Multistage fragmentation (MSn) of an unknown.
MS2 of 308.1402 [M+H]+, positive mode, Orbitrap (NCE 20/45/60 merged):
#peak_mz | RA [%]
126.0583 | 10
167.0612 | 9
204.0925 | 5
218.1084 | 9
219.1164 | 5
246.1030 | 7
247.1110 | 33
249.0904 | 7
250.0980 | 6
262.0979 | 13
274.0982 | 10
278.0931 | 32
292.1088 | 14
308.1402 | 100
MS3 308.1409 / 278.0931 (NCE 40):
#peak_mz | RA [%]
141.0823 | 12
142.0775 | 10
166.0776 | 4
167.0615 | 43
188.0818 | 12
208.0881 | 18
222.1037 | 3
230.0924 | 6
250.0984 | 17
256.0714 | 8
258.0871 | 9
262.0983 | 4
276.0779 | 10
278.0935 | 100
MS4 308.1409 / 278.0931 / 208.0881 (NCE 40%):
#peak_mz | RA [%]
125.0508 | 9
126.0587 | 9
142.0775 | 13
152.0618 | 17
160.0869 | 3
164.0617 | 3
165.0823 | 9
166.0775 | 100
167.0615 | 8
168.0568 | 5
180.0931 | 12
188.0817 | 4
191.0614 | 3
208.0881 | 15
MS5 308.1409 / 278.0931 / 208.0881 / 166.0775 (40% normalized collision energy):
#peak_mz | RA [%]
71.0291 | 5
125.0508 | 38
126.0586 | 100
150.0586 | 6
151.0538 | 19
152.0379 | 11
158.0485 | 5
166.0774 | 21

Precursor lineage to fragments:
C15H19FN3O3+, minus C2H6 gives C13H13FN3O3+
Q: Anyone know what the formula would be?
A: C15H18FN3O3
Q: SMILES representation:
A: c1c(Nc2ncnc(CC)c2F)cc(OC)c(OC)c1OC
